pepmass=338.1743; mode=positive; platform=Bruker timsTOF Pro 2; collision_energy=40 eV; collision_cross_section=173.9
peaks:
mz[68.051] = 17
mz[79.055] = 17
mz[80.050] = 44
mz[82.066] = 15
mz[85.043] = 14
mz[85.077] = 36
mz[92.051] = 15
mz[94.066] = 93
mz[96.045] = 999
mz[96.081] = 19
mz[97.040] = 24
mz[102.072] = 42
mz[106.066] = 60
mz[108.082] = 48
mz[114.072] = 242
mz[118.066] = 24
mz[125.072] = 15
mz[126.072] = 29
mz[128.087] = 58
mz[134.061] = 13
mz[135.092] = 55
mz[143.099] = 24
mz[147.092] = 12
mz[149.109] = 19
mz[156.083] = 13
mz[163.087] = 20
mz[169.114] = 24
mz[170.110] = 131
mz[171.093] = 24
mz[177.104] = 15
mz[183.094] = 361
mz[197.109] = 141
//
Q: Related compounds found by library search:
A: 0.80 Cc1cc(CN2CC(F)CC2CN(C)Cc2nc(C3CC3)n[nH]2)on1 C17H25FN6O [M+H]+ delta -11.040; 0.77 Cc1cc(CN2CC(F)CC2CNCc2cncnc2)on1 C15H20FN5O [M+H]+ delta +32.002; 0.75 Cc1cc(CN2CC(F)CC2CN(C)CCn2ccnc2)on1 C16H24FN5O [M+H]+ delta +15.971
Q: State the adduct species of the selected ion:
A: [M+H]+
Q: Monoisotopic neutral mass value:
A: 337.1663
Q: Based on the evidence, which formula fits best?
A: C14H20FN7O2
Q: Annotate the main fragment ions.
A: 197.109 C10H14FN2O+, 183.094 C9H12FN2O+, 114.072 C6H9FN+
Q: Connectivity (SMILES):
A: Cc1cc(CN2CC(F)CC2CN(C)C(=O)Cn2cnnn2)on1
